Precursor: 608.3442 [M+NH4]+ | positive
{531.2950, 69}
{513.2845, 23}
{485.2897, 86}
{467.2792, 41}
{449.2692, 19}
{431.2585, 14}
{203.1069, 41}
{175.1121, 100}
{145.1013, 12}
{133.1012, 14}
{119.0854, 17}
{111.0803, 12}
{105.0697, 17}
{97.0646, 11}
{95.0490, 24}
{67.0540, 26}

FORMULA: C32H46O10
PRECURSOR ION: C32H50NO10+
CLASS: Lipids and lipid-like molecules > Prenol lipids > Triterpenoids
SMILES: CC(=O)OC(C)(C)C=CC(=O)C(C)(O)C1C(O)CC2(C)C3CC=C(C(C)(C)C(=O)O)C(CC(=O)O)C3(C)C(=O)CC12C
INSTRUMENT: Orbitrap ID-X
COLLISION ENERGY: stepped or merged NCE 15/20/60
